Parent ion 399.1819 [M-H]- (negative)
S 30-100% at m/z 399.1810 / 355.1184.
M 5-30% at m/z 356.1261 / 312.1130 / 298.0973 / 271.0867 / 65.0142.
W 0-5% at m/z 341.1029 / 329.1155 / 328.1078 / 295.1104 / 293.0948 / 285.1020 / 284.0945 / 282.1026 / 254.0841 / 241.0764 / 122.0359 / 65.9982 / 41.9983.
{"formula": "C24H24N4O2", "smiles": "Cc1[nH]nc2c1C(c1cc(CO)cc(-c3ccccc3)c1)(C(C)C)C(C#N)=C(N)O2", "name": "SHIN1", "instrument": "Orbitrap ID-X, MSn scans merged into one pseudo-MS2", "collision_energy": "stepped or merged NCE 20/30/40/60"}
